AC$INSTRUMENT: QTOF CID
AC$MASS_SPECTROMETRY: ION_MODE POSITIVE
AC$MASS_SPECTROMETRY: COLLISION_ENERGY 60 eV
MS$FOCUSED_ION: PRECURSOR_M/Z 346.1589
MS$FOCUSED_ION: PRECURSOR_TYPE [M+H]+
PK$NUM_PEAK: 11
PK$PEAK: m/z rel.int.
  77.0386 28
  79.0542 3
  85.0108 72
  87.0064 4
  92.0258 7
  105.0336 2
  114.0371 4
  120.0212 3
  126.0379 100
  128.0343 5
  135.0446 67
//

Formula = C18H23N3O2S
Smiles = COc1ccccc1C(=O)N1CCN(Cc2sc(C)nc2C)CC1
